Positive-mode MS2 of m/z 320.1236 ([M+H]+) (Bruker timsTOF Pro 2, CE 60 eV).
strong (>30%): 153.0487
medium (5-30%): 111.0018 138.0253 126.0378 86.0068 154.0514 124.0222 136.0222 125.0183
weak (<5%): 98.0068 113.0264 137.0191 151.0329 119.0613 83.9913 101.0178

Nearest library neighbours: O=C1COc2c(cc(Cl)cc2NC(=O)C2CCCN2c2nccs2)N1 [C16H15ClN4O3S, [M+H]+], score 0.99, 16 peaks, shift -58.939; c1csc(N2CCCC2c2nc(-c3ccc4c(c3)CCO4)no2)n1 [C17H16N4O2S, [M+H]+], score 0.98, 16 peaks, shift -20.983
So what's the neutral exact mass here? 319.1155
What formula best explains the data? C16H18FN3OS
Which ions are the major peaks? 153.0487 C7H9N2S+, 151.0329 C7H7N2S+
Structure, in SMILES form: CN(Cc1cccc(F)c1)C(=O)C1CCCN1c1nccs1
